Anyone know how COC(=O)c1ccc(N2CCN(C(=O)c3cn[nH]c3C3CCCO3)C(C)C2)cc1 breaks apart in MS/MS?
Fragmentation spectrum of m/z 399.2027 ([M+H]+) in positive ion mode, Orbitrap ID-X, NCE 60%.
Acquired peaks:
119.0601  999, 147.0551  716, 137.0707  251, 110.0597  208, 192.1020  198,
92.0491  189, 109.0757  172, 81.0444  110
